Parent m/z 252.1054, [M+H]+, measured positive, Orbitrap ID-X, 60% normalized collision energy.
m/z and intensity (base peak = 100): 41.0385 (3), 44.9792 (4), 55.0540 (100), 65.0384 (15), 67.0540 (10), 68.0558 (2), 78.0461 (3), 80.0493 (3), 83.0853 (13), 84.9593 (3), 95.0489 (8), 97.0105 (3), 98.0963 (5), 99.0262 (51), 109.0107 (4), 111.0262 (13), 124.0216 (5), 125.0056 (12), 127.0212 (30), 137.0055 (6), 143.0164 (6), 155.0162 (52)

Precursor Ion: C13H18NO2S+
Formula: C13H17NO2S
Rdbe: 6
Groups: carboxylic acid; tertiary amine; thiophene
Smiles: C1CCCCC1N1Cc2cc(C(=O)O)sc2C1
